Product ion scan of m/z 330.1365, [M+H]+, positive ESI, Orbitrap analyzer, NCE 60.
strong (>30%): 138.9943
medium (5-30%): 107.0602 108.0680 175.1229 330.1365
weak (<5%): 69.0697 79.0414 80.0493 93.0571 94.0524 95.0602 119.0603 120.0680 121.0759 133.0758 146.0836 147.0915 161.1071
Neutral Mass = 329.1295
Formula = C18H20ClN3O
Name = 2-chloro-N-{[1-(pyridin-4-yl)piperidin-4-yl]methyl}benzamide
Smiles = O=C(NCC1CCN(c2ccncc2)CC1)c1ccccc1Cl
